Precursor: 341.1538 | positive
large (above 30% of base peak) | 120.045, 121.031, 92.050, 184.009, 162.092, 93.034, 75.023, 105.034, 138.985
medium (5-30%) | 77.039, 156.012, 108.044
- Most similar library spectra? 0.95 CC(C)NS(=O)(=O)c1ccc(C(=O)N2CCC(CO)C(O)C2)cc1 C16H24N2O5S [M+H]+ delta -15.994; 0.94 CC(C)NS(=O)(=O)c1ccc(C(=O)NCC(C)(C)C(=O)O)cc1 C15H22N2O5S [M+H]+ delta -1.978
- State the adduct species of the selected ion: [M+H]+
- Candidate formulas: C11H19F3N6O3 (-1.6 ppm), C16H24N2O4S (+2.5 ppm), C15H23F3O5 (-9.5 ppm); 59 CHNOPSFCl formulas within 10 ppm
- Identify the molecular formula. C16H24N2O4S
- Any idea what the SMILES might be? CC(C)NS(=O)(=O)c1ccc(C(=O)N2CCC(C)C(O)C2)cc1
- Instrument: Bruker timsTOF Pro 2
- Collision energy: 60 eV
- CCS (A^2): 186.2
